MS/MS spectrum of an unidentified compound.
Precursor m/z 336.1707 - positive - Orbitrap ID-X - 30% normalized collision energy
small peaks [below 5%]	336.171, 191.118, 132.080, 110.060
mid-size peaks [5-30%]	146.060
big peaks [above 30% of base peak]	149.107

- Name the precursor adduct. [M+H]+
- Deduce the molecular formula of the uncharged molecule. C20H21N3O2
- Which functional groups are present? amide, lactam, benzene ring, pyridine
- Identify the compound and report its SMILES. O=C1CC(CC(=O)N(Cc2ccccn2)C2CC2)c2ccccc2N1
